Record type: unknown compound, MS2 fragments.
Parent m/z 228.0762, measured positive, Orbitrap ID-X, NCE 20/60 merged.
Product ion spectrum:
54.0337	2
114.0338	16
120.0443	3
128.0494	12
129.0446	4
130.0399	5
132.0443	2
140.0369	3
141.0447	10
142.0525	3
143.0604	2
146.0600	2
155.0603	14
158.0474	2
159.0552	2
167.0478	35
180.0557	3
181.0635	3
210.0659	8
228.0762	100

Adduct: [M+H]+
Formula: C12H9N3O2
Smiles: Cc1cc(C(=O)O)nn1-c1cccc(C#N)c1
